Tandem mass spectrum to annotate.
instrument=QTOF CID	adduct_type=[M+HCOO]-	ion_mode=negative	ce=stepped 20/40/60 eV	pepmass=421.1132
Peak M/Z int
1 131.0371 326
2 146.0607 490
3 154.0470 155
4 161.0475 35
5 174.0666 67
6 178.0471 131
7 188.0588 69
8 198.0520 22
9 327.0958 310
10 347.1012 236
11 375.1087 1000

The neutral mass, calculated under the [M+HCOO]- assumption, is 421.1132 - 44.9982 = 376.1150 Da.
Mass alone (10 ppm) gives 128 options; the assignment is C18H15F3N4O2, error +0.8 ppm, RDBE 12.
Working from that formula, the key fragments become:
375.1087 C18H14F3N4O2-, loss of formic acid from the adduct (CH2O2)
174.0666 C9H8N3O-, loss of C10H8F3NO3
154.0470 C8H6F2N-, loss of C11H10FN3O4
These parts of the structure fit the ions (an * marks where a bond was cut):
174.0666 *c1cn(-c2cccc(OC)c2)nn1
Conclusion: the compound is COc1cccc(-n2cc(C(=O)NCC(F)(F)c3cccc(F)c3)nn2)c1, formula C18H15F3N4O2.
